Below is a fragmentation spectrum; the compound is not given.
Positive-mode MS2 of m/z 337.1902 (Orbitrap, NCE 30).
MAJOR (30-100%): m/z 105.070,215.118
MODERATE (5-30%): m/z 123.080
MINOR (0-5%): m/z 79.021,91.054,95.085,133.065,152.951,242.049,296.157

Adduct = [M+H-H2O]+
Formula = C21H26N2O3
Smiles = Cc1ccc(Cn2cccc(NC(=O)CC3(O)CCCCC3)c2=O)cc1
